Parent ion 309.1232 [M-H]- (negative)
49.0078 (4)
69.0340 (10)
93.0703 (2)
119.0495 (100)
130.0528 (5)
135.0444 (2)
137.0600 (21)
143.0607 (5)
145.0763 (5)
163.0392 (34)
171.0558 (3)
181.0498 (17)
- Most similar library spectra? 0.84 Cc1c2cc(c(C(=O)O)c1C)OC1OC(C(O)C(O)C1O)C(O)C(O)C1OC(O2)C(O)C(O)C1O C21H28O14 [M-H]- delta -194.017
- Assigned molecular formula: C18H18N2O3
- How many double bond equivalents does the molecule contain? 11
- Structural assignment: CCc1cc(C(=O)Cc2nc3ccccc3n2C)c(O)cc1O
- Which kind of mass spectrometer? Orbitrap ID-X
- Collision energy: NCE 60%
